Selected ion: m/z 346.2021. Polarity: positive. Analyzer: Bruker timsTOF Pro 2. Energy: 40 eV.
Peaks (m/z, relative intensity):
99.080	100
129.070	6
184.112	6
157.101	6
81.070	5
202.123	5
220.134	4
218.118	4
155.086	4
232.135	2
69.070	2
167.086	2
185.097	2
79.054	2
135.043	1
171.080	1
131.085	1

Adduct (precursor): [M+H]+. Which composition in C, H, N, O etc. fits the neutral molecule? C20H27NO4. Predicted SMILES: C(=O)(N1CCC(Cc2ccccc2C(=O)O)CC1)C1(C)CCCOC1. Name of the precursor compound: 2-{[1-(3-methyloxane-3-carbonyl)piperidin-4-yl]methyl}benzoic acid.
